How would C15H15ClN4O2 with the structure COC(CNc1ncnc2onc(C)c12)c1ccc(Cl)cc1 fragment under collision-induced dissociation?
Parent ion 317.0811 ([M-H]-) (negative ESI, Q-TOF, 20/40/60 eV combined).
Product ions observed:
|peak_mz|intensity (%)|annotation|
|---:|---:|---:|
|149.047|100|C6H5N4O-|
|317.081|99|C15H14ClN4O2-|
|161.047|72|C7H5N4O-|
|106.041|24|C5H4N3-|
|285.055|20|C14H10ClN4O-|
|290.070|14||
|258.044|8|C13H9ClN3O-|
|147.031|7|C6H3N4O-|
|122.036|7|C5H4N3O-|
|135.043|5||
|121.040|4||
|133.051|4|C6H5N4-|
|134.036|2|C6H4N3O-|
Ion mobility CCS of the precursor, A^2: 173.4
